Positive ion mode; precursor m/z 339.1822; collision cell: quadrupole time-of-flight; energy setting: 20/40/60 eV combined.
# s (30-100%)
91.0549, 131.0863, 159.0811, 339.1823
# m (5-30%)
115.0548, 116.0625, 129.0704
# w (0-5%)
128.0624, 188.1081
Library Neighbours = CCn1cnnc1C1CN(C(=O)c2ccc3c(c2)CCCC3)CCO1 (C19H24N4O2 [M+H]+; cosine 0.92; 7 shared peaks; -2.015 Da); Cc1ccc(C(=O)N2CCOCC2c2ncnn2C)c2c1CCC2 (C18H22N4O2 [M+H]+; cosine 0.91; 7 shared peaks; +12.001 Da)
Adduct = [M+H]+
Neutral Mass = 338.1743
Formula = C19H22N4O2
Precursor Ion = C19H23N4O2+
Diagnostic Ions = 91.0549 = benzyl/tropylium
Smiles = c1cc(C2CC2)c(C(=O)N2CCC(c3cc(O)nc(N)n3)C2)cc1C
Name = 2-amino-6-[1-(2-cyclopropyl-5-methylbenzoyl)pyrrolidin-3-yl]pyrimidin-4-ol
